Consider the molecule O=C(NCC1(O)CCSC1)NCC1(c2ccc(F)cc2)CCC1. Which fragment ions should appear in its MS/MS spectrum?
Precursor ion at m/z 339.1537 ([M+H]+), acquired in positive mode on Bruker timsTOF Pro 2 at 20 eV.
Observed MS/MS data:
mass 99.0269, i 42
mass 116.0534, i 29, ann C5H10NS+
mass 134.0638, i 92, ann C5H12NOS+
mass 163.0922, i 6, ann C11H12F+
mass 180.1188, i 9, ann C11H15FN+
mass 235.1244, i 7, ann C13H16FN2O+
mass 321.1436, i 100, ann C17H22FN2OS+
mass 339.1545, i 21, ann C17H24FN2O2S+
CCS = 176.1
